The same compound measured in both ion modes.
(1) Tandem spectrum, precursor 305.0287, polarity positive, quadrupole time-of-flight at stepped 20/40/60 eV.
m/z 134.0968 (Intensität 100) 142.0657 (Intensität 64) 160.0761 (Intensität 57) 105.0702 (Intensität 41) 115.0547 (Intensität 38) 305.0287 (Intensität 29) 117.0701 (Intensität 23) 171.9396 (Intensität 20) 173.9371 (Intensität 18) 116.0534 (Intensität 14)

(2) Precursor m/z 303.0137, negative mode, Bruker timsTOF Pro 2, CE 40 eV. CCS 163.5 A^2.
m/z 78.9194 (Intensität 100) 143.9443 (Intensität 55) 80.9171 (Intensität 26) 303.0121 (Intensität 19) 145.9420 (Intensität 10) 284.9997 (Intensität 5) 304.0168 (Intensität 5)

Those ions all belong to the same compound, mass 304.0214 from 305.0287 as [M+H]+; 304.0210 from 303.0137 as [M-H]-.
What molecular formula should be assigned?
C14H13BrN2O
Fragment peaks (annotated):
from the [M+H]+ precursor, 160.0761 C10H10NO+; 142.0657 C10H8N+; 134.0968 C9H12N+; 115.0547 C9H7+; 105.0702 C8H9+
Annotated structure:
O=C(c1cc(Br)c[nH]1)N1CCc2ccccc2C1
